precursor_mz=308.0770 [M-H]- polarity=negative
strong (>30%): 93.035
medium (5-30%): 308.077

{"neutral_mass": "309.0835", "formula": "C15H16FNO3S", "precursor_ion": "C15H15FNO3S-", "fragments": "93.035 C6H5O-", "smiles": "Cc1ccc(F)cc1S(=O)(=O)NCCOc1ccccc1", "instrument": "Bruker timsTOF Pro 2", "collision_energy": "20 eV", "ccs": "170.1"}
